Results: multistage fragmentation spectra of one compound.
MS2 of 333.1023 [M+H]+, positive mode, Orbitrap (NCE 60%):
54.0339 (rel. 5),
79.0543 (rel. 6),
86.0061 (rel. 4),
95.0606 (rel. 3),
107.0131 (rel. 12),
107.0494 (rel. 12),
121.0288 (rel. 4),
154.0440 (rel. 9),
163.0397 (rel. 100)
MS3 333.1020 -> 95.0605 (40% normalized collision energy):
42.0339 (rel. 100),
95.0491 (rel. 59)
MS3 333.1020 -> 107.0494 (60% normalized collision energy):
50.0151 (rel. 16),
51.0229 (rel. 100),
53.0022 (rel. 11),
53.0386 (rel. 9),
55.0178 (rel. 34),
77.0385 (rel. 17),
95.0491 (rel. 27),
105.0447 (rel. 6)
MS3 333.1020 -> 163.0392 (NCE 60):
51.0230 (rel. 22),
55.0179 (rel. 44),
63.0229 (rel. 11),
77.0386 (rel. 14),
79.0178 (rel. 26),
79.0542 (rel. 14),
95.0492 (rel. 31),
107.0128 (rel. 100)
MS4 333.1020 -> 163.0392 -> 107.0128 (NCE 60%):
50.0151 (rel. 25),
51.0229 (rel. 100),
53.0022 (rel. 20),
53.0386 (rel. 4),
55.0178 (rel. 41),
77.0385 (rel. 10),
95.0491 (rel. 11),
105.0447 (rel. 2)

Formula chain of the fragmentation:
C15H17N4O3S+ -(C8H10N4O2S)-> C7H7O+
C15H17N4O3S+ -(C6H10N4S)-> C9H7O3+ -(C3H4O)-> C6H3O2+
Formula: C15H16N4O3S
Structure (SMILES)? Cc1nnc(N2CC(NC(=O)c3cccc4c3OCCO4)C2)s1
